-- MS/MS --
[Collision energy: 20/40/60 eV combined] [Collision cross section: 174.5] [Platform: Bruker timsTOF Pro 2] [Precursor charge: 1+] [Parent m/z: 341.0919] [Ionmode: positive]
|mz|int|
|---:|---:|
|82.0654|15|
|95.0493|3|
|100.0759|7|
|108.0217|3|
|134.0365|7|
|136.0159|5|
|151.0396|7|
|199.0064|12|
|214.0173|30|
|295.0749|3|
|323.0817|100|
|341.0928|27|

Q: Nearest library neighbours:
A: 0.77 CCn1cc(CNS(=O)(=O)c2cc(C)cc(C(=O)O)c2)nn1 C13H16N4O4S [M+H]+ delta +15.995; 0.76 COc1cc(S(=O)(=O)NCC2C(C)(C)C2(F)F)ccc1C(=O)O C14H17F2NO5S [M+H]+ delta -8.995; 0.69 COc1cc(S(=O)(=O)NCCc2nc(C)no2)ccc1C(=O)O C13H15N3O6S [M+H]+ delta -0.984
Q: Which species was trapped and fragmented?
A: [M+H]+
Q: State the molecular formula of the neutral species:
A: C13H16N4O5S
Q: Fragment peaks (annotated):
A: 323.0817 C13H15N4O4S+, 214.0173 C8H8NO4S+, 199.0064 C8H7O4S+
Q: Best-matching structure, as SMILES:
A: C(C)n1cc(CNS(=O)(=O)c2ccc(OC)c(C(=O)O)c2)nn1
